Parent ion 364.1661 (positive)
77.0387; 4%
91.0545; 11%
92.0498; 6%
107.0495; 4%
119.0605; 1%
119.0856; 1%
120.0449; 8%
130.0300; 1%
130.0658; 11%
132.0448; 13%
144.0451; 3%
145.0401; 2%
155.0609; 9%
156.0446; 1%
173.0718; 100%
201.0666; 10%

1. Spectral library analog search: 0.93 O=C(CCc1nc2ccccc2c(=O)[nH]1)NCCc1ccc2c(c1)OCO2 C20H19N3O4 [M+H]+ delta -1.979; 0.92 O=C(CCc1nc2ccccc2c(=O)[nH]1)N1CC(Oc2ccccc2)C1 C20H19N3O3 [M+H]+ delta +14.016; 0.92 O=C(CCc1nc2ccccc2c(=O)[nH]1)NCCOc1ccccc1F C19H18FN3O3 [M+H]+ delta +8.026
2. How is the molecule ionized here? [M+H]+
3. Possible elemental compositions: C21H21N3O3 (+1.5 ppm), C18H25ClF3NO (+3.2 ppm), C16H22ClN7O (+3.8 ppm), C21H24ClF2N (+6.3 ppm); 71 CHNOPSFCl formulas within 10 ppm
4. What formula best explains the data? C21H21N3O3
5. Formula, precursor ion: C21H22N3O3+
6. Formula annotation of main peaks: 201.0666 C11H9N2O2+; 173.0718 C10H9N2O+; 155.0609 C10H7N2+; 130.0658 C9H8N+; 120.0449 C7H6NO+; 107.0495 C7H7O+; 92.0498 C6H6N+; 91.0545 C7H7+
7. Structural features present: amide, benzene ring, pyrimidine
8. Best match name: 2-{3-oxo-3-[3-(phenoxymethyl)azetidin-1-yl]propyl}-3,4-dihydroquinazolin-4-one
9. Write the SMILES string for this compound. O=C(CCc1nc2ccccc2c(=O)[nH]1)N1CC(COc2ccccc2)C1
10. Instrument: Bruker timsTOF Pro 2
11. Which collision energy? 60 eV
12. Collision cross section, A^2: 189.3
